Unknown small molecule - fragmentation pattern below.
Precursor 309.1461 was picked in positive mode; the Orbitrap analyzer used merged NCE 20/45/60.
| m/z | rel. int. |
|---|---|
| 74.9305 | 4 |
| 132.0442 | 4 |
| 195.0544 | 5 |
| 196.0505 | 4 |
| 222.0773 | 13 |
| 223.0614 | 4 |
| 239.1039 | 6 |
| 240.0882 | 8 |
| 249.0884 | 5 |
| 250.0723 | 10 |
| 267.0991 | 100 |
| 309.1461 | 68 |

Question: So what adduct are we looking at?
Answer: [M+H]+
Question: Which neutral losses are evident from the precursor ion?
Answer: C3H6 (propene) to 267.0991
Question: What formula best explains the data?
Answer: C16H16N6O
Question: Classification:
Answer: Hydroxyindoles
Question: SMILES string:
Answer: CC(C)n1nc(-c2cc3cc(O)ccc3[nH]2)c2c(N)ncnc21
